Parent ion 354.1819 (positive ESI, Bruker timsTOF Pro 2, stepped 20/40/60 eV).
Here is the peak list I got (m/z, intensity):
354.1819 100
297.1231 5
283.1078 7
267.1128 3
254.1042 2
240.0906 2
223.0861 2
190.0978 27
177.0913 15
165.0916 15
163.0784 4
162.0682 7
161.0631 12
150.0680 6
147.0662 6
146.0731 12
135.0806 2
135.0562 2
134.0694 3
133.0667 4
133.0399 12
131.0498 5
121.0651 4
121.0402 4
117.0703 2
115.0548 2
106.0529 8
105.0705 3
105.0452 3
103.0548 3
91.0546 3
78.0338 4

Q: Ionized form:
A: [M+H]+
Q: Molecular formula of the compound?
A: C20H23N3O3
Q: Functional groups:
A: amide, methoxy, aniline nitrogen, benzene ring, pyridine
Q: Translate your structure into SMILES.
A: O=C(NC1CC1)c1ccc(N2CCc3cc(OC)c(OC)cc3C2)nc1
